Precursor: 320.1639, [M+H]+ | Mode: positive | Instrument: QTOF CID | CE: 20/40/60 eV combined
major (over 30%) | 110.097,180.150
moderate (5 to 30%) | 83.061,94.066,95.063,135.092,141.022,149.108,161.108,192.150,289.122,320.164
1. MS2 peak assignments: 289.122 C15H18ClN4+; 192.150 C11H18N3+; 180.150 C10H18N3+; 149.108 C9H13N2+; 110.097 C7H12N+
2. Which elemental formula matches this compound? C16H22ClN5
3. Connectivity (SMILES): CN1CCCC(CNc2ccc(Cl)cn2)C1c1cncn1C
